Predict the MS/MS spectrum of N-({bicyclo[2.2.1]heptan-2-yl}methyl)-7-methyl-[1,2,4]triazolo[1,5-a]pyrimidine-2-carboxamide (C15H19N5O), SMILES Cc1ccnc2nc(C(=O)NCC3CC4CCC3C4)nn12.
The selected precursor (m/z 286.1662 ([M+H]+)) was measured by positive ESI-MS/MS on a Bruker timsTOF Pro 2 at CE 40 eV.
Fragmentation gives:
	[81.071,0.04] C6H9+
	[93.045,0.06]
	[109.102,0.09] C8H13+
	[135.067,0.16] C6H7N4+
	[160.062,0.06] C7H6N5+
	[161.046,1.00] C7H5N4O+
	[178.073,0.33] C7H8N5O+
	[179.057,0.06]
	[286.167,0.03] C15H20N5O+
Collision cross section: 173.9
